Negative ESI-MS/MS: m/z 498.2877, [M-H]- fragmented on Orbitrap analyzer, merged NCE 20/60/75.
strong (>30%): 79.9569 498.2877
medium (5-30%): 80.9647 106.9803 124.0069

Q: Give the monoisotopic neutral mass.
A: 499.2968
Q: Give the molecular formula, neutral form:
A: C26H45NO6S
Q: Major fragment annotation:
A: 124.0069 C2H6NO3S-; 106.9803 C2H3O3S-; 80.9647 HO3S-; 79.9569 O3S-
Q: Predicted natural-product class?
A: Terpenoids > Steroids > Cholane steroids
Q: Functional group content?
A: amide; alcohol; sulfonic acid; steroid-type tetracycle
Q: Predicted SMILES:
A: C1(O)CC2C(CCC3CC(O)CCC32C)C2CCC(C(C)CCC(=O)NCCS(=O)(=O)O)C12C
Q: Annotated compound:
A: Taurodeoxycholic acid
Q: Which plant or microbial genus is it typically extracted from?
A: Homo
